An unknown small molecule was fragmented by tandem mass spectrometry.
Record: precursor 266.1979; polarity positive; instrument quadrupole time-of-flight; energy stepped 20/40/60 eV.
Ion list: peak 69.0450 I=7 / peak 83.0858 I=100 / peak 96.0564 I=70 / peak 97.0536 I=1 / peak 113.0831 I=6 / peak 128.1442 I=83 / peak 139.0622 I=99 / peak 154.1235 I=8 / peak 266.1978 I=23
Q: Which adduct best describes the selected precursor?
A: [M+H]+
Q: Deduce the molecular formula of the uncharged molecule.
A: C13H23N5O
Q: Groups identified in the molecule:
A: urea
Q: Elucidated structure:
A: CCN(C(=O)NCc1ncn(C)n1)C1CC(C)(C)C1
Q: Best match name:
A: 3-(3,3-dimethylcyclobutyl)-3-ethyl-1-[(1-methyl-1H-1,2,4-triazol-3-yl)methyl]urea
